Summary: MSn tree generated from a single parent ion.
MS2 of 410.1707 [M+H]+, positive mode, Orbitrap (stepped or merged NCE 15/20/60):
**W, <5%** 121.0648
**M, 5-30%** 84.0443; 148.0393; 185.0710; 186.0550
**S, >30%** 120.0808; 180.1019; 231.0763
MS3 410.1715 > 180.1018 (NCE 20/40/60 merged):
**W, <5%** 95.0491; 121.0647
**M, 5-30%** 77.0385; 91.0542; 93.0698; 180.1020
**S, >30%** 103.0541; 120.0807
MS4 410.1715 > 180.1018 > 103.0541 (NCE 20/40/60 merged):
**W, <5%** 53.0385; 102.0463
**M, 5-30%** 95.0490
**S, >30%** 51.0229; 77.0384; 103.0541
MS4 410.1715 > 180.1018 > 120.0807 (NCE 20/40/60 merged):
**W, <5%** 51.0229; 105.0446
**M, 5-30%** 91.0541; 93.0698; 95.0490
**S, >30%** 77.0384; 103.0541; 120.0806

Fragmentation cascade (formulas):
C22H24N3O5+ -(C12H10N2O3)-> C10H14NO2+ -(C2H7NO2)-> C8H7+
C22H24N3O5+ -(C12H10N2O3)-> C10H14NO2+ -(C2H4O2)-> C8H10N+
Question: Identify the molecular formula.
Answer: C22H23N3O5
Question: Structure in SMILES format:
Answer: c12ccccc1C(=O)NC(CCC(=O)NC(Cc1ccccc1)C(=O)OC)C(=O)N2
